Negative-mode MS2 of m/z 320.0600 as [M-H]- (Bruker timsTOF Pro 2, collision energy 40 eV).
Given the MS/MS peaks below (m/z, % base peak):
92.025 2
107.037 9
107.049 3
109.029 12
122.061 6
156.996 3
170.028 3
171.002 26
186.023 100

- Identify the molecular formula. C15H15NO5S
- Structure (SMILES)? O=C(O)c1ccc(CNS(=O)(=O)c2cccc(OC)c2)cc1
